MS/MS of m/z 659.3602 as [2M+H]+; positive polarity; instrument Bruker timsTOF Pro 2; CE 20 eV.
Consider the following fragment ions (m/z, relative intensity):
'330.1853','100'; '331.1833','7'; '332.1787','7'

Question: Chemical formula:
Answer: C15H27N3O3S
Question: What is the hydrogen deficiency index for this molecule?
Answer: 4
